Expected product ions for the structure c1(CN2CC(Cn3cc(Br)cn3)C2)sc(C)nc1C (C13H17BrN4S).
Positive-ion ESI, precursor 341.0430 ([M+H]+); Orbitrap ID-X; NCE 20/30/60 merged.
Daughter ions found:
strong (>30%): 126.0373 [C6H8NS+] 341.0422 [C13H18BrN4S+]
medium (5-30%): 85.0109 216.0132 [C7H11BrN3+]
weak (<5%): 44.9795
